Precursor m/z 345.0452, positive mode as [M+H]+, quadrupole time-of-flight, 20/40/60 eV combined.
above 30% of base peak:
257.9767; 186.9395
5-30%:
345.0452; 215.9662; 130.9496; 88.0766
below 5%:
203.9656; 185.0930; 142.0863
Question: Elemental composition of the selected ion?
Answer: C13H18BrN2O4+
Question: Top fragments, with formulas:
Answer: 257.9767 C9H9BrNO3+; 215.9662 C7H7BrNO2+; 186.9395 C6H4BrO2+
Question: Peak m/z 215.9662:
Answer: C7H7BrNO2+
Question: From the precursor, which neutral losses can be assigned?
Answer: C4H9NO (morpholine) to 257.9767
Question: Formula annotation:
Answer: C13H17BrN2O4
Question: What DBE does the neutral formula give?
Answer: 6
Question: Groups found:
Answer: amide; morpholine; furan; aryl bromide
Question: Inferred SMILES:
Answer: Cc1cc(Br)oc1C(=O)NCCC(=O)N1CCOCC1
